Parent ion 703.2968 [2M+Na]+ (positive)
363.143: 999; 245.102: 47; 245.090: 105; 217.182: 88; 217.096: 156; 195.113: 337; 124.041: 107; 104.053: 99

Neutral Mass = 340.1535
Formula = C18H20N4O3
Fragments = 363.143 C18H20N4NaO3+; 217.096 C10H14N2NaO2+; 195.113 C10H15N2O2+
Smiles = Cc1nc(C)c(C(=O)NC(c2nc(-c3ccccc3)no2)C(C)C)o1
Instrument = Bruker timsTOF Pro 2
Collision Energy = 60 eV
Ccs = 257.6
